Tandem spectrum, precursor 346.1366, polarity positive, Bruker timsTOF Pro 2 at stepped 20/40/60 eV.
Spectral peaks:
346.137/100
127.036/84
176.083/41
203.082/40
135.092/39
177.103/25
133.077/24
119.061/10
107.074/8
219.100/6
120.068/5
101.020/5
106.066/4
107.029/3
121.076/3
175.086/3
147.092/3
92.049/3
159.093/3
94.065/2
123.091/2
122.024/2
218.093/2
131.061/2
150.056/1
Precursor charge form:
[M+H]+
Write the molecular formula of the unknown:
C18H17F2N3O2
Which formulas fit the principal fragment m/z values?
203.082 C11H11N2O2+, 135.092 C8H11N2+, 127.036 C7H5F2+
Please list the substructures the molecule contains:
amide, lactam, aniline nitrogen, benzene ring, aryl fluoride
Annotated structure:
CN1CCC(=O)Nc2cc(C(=O)NCc3cc(F)ccc3F)ccc21
